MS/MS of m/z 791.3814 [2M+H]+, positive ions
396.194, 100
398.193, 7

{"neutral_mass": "395.1863", "formula": "C21H30ClNO4", "precursor_ion": "C42H61Cl2N2O8+", "fragments": "396.194 C21H31ClNO4+", "instrument": "Bruker timsTOF Pro 2", "collision_energy": "20 eV", "ccs": "287.5"}
